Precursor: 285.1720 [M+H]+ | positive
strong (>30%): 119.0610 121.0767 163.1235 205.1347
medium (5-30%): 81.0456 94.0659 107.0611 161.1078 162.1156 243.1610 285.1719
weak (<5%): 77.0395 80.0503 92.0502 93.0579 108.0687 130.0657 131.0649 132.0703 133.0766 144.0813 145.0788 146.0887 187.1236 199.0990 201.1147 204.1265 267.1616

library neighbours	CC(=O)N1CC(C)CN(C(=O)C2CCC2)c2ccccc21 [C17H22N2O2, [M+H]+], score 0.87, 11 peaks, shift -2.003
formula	C16H20N4O
fragments	205.1347 C12H17N2O+; 163.1235 C10H15N2+; 162.1156 C10H14N2+; 121.0767 C7H9N2+; 119.0610 C7H7N2+
groups	amide; aniline nitrogen; benzene ring; pyrazole
smiles	CC(=O)N1CC(C)CN(Cc2cc[nH]n2)c2ccccc21
instrument	Bruker timsTOF Pro 2
collision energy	20/40/60 eV combined
ccs	163.5
